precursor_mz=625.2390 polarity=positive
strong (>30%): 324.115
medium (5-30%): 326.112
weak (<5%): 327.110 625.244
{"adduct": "[2M+Na]+", "neutral_mass": "301.1249", "formula": "C16H19N3OS", "fragments": "324.115 C16H19N3NaOS+", "instrument": "Bruker timsTOF Pro 2", "collision_energy": "20 eV", "ccs": "251.0"}
